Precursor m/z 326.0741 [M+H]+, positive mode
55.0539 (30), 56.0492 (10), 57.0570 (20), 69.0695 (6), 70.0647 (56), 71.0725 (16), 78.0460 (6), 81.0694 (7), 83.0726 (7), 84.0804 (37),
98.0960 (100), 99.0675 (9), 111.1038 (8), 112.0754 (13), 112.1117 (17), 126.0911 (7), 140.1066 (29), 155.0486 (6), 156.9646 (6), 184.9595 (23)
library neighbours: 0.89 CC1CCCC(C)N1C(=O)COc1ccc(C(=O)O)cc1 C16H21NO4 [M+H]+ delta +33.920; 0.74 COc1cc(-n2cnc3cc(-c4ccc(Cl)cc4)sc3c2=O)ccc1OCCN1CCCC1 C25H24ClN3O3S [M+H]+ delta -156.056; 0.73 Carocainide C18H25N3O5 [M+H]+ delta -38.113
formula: C15H20BrNO2
diagnostic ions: 84.0804 = tetrahydropyridinium (piperidine type)
smiles: CC1CCCC(C)N1C(=O)COc1ccc(Br)cc1
instrument: Orbitrap ID-X
collision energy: 60% (normalized)
